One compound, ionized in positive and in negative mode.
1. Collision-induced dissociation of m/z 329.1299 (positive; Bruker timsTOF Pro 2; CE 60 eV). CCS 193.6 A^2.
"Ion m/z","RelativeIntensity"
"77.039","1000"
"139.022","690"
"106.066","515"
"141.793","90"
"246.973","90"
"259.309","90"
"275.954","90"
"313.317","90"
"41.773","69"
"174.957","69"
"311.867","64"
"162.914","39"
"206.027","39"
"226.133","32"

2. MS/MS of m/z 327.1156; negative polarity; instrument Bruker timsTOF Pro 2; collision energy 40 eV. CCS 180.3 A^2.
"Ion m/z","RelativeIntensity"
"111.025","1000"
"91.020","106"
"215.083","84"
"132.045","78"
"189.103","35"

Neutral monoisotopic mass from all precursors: 328.1226 from 329.1299 as [M+H]+, 328.1229 from 327.1156 as [M-H]-.
Formula: C18H17FN2O3
Smiles: Cc1ccc(C(=O)NC2CC2)cc1NC(=O)c1c(O)cccc1F
